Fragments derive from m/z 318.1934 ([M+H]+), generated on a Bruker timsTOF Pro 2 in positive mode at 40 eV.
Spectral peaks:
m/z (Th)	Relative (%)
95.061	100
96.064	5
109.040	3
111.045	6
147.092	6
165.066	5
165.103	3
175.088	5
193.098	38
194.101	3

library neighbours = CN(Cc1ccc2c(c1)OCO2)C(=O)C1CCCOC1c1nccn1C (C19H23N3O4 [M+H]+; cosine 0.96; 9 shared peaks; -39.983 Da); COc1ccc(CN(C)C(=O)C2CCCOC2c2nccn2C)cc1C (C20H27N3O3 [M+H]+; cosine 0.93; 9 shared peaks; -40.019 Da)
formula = C16H23N5O2
fragments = 193.098 C10H13N2O2+, 111.045 C6H7O2+, 95.061 C5H7N2+
smiles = CN(Cc1cnn(C)c1)C(=O)C1CCCOC1c1nccn1C
